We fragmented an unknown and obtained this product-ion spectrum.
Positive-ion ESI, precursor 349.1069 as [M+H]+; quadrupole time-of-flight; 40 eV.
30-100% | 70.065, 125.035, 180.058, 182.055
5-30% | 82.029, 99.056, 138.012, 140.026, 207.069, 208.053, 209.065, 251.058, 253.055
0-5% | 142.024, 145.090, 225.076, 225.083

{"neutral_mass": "348.0989", "fragments": "251.058 C12H12ClN2O2+, 207.069 C11H12ClN2+, 180.058 C10H11ClN+, 140.026 C7H7ClN+, 138.012 C7H5ClN+, 125.035 C5H5N2O2+, 99.056 C4H7N2O+, 70.065 C4H8N+", "formula": "C16H17ClN4O3", "groups": "lactam; urea; benzene ring; aryl chloride", "smiles": "O=C(Nc1cc(C)no1)NC1CCCN(c2ccccc2Cl)C1=O"}
